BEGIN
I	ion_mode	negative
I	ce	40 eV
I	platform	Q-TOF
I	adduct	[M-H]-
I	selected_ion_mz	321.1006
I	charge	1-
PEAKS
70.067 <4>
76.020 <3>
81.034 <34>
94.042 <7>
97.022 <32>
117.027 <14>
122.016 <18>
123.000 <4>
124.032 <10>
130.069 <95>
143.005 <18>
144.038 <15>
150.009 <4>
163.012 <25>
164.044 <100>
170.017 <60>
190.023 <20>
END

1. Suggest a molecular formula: C12H17F3N4OS
2. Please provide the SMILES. CC1(C)CN(C(=O)Nc2cnn(CC(F)(F)F)c2)CCS1
3. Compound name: 2,2-dimethyl-N-[1-(2,2,2-trifluoroethyl)-1H-pyrazol-4-yl]thiomorpholine-4-carboxamide
